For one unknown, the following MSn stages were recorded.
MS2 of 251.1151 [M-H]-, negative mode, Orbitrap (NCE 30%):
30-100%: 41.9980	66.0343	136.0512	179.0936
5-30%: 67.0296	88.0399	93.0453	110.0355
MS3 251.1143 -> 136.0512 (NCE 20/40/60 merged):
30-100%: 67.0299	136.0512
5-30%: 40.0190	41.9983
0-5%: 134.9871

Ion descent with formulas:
C11H15N4O3- -(C5H9NO2)-> C6H6N3O-
Q: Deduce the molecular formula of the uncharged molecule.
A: C11H16N4O3
Q: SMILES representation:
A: COCC(=O)N1CCN(C(=O)c2ccn[nH]2)CC1
